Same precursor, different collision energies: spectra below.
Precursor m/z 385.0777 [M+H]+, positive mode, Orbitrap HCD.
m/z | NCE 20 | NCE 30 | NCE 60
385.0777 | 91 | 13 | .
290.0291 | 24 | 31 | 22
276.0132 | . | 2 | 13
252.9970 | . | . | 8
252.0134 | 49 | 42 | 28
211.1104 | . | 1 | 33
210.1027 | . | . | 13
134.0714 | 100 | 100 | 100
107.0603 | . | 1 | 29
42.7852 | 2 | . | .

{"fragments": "290.0291 C13H13BrN3+, 276.0132 C12H11BrN3+, 252.0134 C10H11BrN3+, 211.1104 C13H13N3+, 210.1027 C13H12N3+, 134.0714 C7H8N3+, 107.0603 C6H7N2+", "formula": "C17H17BrN6", "smiles": "Cc1nc2nc(NC3CN(c4cnccn4)C3)ccc2c(C)c1Br", "name": "6-bromo-5,7-dimethyl-N-[1-(pyrazin-2-yl)azetidin-3-yl]-1,8-naphthyridin-2-amine"}
